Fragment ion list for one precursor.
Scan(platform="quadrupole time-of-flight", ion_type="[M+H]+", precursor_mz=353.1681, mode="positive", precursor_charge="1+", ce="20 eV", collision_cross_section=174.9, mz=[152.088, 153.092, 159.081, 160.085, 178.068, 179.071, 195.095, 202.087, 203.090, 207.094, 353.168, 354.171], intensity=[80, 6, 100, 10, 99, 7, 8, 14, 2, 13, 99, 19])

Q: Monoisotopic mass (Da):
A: 352.1598
Q: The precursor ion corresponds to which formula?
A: C18H23F2N2O3+
Q: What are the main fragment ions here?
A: 207.094 C8H13F2N2O2+; 195.095 C7H13F2N2O2+; 178.068 C7H10F2NO2+; 159.081 C11H11O+; 152.088 C6H12F2NO+
Q: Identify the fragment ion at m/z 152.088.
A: C6H12F2NO+
Q: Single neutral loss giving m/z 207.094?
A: C10H10O
Q: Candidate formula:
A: C18H22F2N2O3
Q: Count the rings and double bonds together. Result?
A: 8
Q: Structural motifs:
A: urea; benzene ring; morpholine; furan
Q: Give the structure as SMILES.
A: c1ccc2oc(C)c(CCNC(=O)N3CCOC(C)(C(F)F)C3)c2c1
Q: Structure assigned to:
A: 2-(difluoromethyl)-2-methyl-N-[2-(2-methyl-1-benzofuran-3-yl)ethyl]morpholine-4-carboxamide
